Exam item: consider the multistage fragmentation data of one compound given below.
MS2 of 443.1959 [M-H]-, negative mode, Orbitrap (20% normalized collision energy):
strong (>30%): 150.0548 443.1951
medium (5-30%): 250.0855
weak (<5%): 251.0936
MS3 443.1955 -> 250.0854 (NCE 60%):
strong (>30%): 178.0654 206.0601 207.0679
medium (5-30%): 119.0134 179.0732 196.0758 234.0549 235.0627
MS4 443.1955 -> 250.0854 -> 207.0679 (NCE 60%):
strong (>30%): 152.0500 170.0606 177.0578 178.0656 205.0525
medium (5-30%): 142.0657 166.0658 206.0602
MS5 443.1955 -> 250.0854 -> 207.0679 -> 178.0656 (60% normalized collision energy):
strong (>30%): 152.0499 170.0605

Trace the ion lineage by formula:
C27H27N2O4- -(C11H15NO2)-> C16H12NO2- -(C2H3O)-> C14H9NO- -(CHO)-> C13H8N-
Question: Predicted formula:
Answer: C27H28N2O4
Question: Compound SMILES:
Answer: CCOc1ccc(C(CNC(=O)c2cccc(OC)c2)c2c[nH]c3ccccc23)cc1OC
